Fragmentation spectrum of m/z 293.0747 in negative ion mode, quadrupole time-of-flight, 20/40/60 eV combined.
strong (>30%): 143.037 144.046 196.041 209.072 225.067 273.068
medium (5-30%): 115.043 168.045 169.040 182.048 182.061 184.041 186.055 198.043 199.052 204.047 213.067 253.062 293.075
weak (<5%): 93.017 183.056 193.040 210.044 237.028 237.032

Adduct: [M-H]-
Formula: C14H12F2N2O3
Smiles: O=C(c1cc(=O)c2ccccc2[nH]1)N1CC(O)(C(F)F)C1
